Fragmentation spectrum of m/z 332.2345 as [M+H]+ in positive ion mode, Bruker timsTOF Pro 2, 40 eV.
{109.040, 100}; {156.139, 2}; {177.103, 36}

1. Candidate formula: C19H29N3O2
2. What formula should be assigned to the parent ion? C19H30N3O2+
3. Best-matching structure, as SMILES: Cc1c(C(=O)N2CCC(C3CCCO3)CC2)cnn1C1CCCC1
